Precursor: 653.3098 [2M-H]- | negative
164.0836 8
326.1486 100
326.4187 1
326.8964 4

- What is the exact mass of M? 327.1583
- Molecular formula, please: C18H21N3O3
- Which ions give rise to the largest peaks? 164.0836 C8H10N3O-
- Give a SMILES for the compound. C1CCc2c(C(=O)NCC(C)(C(=O)O)c3ccccc3)cnn2C1
- MS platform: Bruker timsTOF Pro 2
- Energy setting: 20 eV
- Collision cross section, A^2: 250.1
